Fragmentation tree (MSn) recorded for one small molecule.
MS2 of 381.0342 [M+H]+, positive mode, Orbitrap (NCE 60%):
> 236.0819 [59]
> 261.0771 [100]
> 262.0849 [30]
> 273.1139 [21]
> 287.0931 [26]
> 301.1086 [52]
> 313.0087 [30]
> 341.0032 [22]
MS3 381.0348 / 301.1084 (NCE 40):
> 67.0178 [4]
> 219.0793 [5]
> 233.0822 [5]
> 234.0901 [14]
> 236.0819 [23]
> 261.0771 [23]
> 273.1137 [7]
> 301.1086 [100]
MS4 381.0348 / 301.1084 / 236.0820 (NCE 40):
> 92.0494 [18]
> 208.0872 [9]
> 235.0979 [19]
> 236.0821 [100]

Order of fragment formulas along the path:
C18H14BrN4O+, minus BrH gives C18H13N4O+
Question: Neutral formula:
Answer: C18H13BrN4O
Question: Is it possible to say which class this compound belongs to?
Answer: Diazanaphthalenes / Benzodiazines
Question: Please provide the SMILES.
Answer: CC#CC(=O)Nc1ccc2ncnc(Nc3cccc(Br)c3)c2c1
